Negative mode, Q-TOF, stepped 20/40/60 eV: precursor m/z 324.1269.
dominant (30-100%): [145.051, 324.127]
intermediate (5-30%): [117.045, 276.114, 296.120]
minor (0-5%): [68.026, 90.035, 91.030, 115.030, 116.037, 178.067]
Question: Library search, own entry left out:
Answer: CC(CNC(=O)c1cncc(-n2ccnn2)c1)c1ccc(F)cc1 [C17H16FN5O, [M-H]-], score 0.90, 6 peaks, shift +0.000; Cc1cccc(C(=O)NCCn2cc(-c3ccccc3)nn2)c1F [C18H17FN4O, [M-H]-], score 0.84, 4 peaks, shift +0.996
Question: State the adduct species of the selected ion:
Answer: [M-H]-
Question: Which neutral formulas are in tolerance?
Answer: C17H16FN5O (+0.9 ppm), C14H17F2N5O2 (-2.6 ppm), C9H20F5N5S (-5.5 ppm), C14H26ClFNO2P (-9.8 ppm); 40 CHNOPSFCl formulas within 10 ppm
Question: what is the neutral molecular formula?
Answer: C17H16FN5O
Question: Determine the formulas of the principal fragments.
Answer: 145.051 C7H5N4-, 117.045 C7H5N2-, 90.035 C6H4N-
Question: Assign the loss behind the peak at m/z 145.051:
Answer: C10H10FNO
Question: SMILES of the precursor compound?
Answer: O=C(NCCCc1cccc(F)c1)c1cncc(-n2ccnn2)c1
